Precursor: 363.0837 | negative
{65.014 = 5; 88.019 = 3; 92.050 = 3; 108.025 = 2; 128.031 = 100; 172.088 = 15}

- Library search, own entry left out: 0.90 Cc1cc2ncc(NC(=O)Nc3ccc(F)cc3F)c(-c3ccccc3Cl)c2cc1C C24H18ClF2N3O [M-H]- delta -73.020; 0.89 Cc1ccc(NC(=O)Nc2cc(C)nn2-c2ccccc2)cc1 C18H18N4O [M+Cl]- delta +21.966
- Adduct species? [M+Cl]-
- Formula: C17H14F2N4O
- Can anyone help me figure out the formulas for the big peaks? 172.088 C10H10N3-; 128.031 C6H4F2N-; 88.019 C6H2N-
- Which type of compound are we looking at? Azoles / Pyrazoles
- Which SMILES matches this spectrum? Cc1cc(NC(=O)Nc2ccc(F)c(F)c2)n(-c2ccccc2)n1
- Instrument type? Orbitrap ID-X
- CE: 60% (normalized)
